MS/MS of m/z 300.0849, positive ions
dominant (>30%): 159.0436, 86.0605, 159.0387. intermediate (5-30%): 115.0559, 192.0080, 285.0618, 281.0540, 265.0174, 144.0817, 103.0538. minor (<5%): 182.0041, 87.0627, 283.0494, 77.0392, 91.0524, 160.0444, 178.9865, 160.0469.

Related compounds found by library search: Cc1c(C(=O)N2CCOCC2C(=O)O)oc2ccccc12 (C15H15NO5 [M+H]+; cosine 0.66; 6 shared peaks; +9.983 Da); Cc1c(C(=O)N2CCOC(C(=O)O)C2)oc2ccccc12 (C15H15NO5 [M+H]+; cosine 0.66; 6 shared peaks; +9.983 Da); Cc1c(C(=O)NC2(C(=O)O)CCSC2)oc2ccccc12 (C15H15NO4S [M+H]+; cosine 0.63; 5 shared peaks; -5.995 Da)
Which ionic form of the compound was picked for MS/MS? [M+H-H2O]+
What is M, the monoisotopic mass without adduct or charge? 317.0875
Best-fit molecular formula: C14H14F3NO4
Substructures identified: carboxylic acid, amide, benzene ring, morpholine, trifluoromethyl
Q: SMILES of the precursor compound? O=C(O)C1COCCN1C(=O)Cc1ccc(C(F)(F)F)cc1
Instrument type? Bruker timsTOF Pro 2
CE: 40 eV
Collision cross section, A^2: 161.6
